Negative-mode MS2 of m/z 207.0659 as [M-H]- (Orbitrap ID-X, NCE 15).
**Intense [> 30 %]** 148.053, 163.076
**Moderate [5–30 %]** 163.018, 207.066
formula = C11H12O4
fragments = 163.076 C10H11O2-; 148.053 C9H8O2-
class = Organoheterocyclic compounds > Benzopyrans
smiles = COc1ccc2c(c1)CC(C(=O)O)CO2
